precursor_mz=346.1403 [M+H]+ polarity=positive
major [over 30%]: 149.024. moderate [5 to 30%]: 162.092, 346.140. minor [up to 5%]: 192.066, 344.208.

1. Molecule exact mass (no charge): 345.1325
2. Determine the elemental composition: C17H19N3O5
3. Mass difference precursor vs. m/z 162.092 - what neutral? C7H8N2O4
4. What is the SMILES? CC(C)c1nnc(C2CN(C(=O)c3ccc4c(c3)OCO4)CCO2)o1
5. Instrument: Bruker timsTOF Pro 2
6. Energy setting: 20 eV
7. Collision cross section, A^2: 181.1
